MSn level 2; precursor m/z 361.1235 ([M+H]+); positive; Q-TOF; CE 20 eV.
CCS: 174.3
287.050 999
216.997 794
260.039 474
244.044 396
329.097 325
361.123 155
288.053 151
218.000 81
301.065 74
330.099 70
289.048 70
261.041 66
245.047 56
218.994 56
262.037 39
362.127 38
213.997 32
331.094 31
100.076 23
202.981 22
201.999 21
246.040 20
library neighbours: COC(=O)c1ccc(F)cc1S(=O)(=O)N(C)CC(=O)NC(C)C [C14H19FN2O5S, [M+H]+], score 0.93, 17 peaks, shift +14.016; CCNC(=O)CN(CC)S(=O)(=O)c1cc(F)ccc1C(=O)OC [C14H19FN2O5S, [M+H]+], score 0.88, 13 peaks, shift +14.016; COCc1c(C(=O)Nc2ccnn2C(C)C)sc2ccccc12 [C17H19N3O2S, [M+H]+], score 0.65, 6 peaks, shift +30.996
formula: C15H21FN2O5S
smiles: CCN(CC(=O)NC(C)C)S(=O)(=O)c1cccc(F)c1C(=O)OC
